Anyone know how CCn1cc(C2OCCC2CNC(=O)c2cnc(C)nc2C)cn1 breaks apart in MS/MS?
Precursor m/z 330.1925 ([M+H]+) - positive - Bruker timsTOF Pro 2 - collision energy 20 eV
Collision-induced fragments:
83.050 24 C5H7O+
135.054 12 C7H7N2O+
146.084 2 C9H10N2+
151.084 11
161.108 9 C10H13N2+
164.081 3 C8H10N3O+
164.086 2
167.114 10
167.118 30 C9H15N2O+
177.093 4
179.119 100 C10H15N2O+
180.115 5 C9H14N3O+
330.189 8
